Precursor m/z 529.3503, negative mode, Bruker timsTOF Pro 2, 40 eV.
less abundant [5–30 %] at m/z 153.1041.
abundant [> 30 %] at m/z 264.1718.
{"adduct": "[2M-H]-", "formula": "C14H23N3O2", "fragments": "264.1718 C14H22N3O2-; 153.1041 C8H13N2O-", "smiles": "CC(C)Cn1[nH]c(CC(=O)NC2CCCC2)cc1=O"}
